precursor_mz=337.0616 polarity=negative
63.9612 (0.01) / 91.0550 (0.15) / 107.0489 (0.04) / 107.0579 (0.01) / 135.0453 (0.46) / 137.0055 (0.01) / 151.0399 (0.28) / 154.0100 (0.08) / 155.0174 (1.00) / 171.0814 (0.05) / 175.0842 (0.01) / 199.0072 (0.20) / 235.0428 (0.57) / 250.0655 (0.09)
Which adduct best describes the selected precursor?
[M-H]-
Which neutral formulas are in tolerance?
C13H14N4O5S (+1.1 ppm), C11H22ClF2O3PS (+1.4 ppm), C11H17ClFN4O3P (-6.5 ppm); 111 CHNOPSFCl formulas within 10 ppm
So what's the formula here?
C13H14N4O5S
Elucidated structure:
Cc1cc(C(=O)O)ccc1S(=O)(=O)Nc1cnn(CC(N)=O)c1
MS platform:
Bruker timsTOF Pro 2
Which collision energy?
40 eV
CCS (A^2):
166.2
